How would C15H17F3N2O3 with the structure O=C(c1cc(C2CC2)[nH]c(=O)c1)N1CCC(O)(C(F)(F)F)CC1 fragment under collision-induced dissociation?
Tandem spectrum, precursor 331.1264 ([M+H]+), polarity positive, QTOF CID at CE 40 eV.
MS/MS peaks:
Mid, 5 to 30%: 118.066 [C8H8N+]	134.061 [C8H8NO+]	136.076 [C8H10NO+]	164.071 [C9H10NO2+]	295.106 [C15H14F3N2O+]. High, over 30%: 268.095	331.127 [C15H18F3N2O3+].
